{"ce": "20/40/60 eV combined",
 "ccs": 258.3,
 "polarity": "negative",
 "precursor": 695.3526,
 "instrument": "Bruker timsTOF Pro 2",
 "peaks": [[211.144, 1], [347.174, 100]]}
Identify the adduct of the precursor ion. [2M-H]-
MONOISOTOPIC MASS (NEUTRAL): 348.1798
Top-ranked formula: C17H24N4O4
Output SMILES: NC(=O)c1cc(C(=O)N2CCC(NC(=O)C3CCCC3)C(O)C2)c[nH]1
